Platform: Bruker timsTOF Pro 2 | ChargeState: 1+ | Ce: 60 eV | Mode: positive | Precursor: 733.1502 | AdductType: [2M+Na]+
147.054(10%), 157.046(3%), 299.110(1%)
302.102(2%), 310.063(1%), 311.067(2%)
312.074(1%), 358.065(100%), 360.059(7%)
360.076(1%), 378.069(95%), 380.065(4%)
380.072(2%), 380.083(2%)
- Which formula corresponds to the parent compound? C15H15F2N3O3S
- Determine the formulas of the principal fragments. 378.069 C15H15F2N3NaO3S+; 360.059 C15H13F2N3NaO2S+
- Which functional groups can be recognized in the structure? lactam, thioether, benzene ring
- Assigned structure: O=C1CCCN1Cc1nnc(SCc2ccc(OC(F)F)cc2)o1
